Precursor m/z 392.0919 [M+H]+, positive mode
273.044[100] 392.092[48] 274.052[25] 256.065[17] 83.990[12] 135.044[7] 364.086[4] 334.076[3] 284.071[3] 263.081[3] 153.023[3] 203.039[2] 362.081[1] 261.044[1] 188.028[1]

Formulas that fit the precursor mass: C18H13N7O2S (-1.3 ppm), C15H19F2N3O3S2 (+2.6 ppm), C12H18ClF4N5OS (-2.7 ppm), C11H19F2N3O8S (-3.8 ppm); 81 CHNOPSFCl formulas within 5 ppm
Which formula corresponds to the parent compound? C18H13N7O2S
Ion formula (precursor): C18H14N7O2S+
What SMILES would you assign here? c1ccc2c(c1)OCC(c1nn3c(Cn4nnc5ccccc54)nnc3s1)O2
Which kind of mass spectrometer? Orbitrap ID-X
Energy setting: NCE 20
